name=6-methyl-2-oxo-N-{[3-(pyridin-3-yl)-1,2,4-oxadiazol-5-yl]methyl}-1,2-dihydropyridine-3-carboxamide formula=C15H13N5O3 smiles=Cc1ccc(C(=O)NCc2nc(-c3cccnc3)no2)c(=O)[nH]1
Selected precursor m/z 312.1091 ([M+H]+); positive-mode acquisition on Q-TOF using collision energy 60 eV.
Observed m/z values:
| 105.045 | 100 | "C6H5N2+";
| 136.040 | 57 | "C7H6NO2+";
| 108.045 | 37 | "C6H6NO+";
| 80.049 | 34 | "C5H6N+";
| 91.054 | 14 |;
| 78.034 | 10 | "C5H4N+";
| 121.040 | 8 | "C6H5N2O+";
| 118.065 | 7 |;
| 146.061 | 6 |;
| 119.049 | 6 |;
| 148.051 | 5 | "C7H6N3O+";
| 117.058 | 5 |;
| 103.029 | 2 | "C6H3N2+";
| 177.078 | 2 | "C8H9N4O+"
